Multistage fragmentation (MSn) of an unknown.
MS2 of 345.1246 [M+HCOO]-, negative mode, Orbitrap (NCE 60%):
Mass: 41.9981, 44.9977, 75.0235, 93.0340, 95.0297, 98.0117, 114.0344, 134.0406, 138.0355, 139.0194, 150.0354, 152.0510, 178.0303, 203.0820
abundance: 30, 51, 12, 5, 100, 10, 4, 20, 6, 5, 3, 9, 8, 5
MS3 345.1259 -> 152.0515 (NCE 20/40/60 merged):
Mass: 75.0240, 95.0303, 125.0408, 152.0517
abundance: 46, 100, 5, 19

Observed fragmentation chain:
C18H18FN2O4- -(C10H11NO3)-> C8H7FNO-
FORMULA: C17H17FN2O2
SMILES: CC(NC(=O)CNC(=O)c1cccc(F)c1)c1ccccc1
